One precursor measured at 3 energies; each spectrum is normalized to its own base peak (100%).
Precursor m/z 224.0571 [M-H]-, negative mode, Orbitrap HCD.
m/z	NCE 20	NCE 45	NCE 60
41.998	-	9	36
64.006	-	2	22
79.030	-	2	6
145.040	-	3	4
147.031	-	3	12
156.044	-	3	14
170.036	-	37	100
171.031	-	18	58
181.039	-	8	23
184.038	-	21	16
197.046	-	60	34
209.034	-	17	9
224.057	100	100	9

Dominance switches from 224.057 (C11H6N5O-) to 170.036 (C9H4N3O-) across the collision energy range.
Key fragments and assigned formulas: 209.034 C10H3N5O-, 197.046 C10H5N4O-, 184.038 C9H4N4O-, 181.039 C9H3N5-, 170.036 C9H4N3O-, 156.044 C8H4N4-, 41.998 CNO-
Elemental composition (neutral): C11H7N5O
Identify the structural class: Pyridines and derivatives / Pyrazolylpyridines
Elucidated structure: Cc1nn2c([nH]c(=O)c3cccnc32)c1C#N
Library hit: KDM4D-IN-1
